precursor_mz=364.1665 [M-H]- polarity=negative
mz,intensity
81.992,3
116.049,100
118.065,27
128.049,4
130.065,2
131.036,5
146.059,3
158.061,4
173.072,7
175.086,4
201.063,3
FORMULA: C21H23N3O3
SMILES: O=C(NCC(=O)N1CC(CO)c2ccccc21)N1CCc2ccccc2C1
INSTRUMENT: Bruker timsTOF Pro 2
COLLISION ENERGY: 60 eV
CCS: 188.3
